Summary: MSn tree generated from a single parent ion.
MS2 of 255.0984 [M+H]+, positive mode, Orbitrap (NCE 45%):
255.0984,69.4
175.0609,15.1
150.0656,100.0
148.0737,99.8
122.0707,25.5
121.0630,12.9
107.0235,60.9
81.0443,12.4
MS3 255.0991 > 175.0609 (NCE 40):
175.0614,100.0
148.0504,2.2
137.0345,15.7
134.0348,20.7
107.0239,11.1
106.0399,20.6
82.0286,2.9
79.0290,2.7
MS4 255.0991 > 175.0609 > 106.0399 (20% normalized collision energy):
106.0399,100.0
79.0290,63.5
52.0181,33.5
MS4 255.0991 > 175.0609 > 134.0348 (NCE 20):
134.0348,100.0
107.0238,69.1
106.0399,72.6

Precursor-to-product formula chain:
C12H11N6O+ -(C4H4N2)-> C8H7N4O+ -(C3H3NO)-> C5H4N3+
C12H11N6O+ -(C4H4N2)-> C8H7N4O+ -(C2H3N)-> C6H4N3O+
Q: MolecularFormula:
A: C12H10N6O
Q: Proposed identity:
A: N-{2-methyl-[1,2,4]triazolo[1,5-a]pyridin-6-yl}pyrimidine-5-carboxamide
Q: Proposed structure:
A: Cc1nc2ccc(NC(=O)c3cncnc3)cn2n1
